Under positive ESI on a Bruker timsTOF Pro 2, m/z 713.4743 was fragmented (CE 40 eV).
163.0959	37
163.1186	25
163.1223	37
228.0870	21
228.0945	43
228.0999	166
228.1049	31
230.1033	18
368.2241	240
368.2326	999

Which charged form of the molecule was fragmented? [2M+Na]+. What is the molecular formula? C20H31N3O2. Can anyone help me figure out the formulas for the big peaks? 228.0999 C12H15NNaO2+; 163.1223 C10H15N2+. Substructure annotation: tertiary amine; urea; benzene ring; pyrrolidine. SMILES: O=C(NCCc1ccc(OC(C)C)cc1)N1CCC2CCC(C1)N2C.
